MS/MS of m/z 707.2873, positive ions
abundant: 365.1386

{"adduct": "[2M+Na]+", "neutral_mass": "342.1492", "formula": "C18H19FN4O2", "fragments": "365.1386 C18H19FN4NaO2+", "instrument": "Bruker timsTOF Pro 2", "collision_energy": "20/40/60 eV combined", "ccs": "251.8"}
